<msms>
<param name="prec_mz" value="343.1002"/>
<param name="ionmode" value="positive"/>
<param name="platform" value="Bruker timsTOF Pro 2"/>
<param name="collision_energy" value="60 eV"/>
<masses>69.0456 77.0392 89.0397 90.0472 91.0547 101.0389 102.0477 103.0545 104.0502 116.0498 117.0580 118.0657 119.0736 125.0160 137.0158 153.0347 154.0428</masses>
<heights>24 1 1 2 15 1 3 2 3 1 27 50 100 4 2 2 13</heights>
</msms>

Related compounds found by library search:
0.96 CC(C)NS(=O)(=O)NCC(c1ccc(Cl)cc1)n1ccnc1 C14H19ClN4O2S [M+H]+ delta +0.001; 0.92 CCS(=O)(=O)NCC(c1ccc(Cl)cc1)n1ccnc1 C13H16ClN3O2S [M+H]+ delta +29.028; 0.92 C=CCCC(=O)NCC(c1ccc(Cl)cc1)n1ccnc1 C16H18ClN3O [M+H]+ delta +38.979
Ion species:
[M+H]+
Formula:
C14H19ClN4O2S
Functional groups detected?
sulfonamide; benzene ring; imidazole; aryl chloride
Identify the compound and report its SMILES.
CCCNS(=O)(=O)NCC(c1ccc(Cl)cc1)n1ccnc1
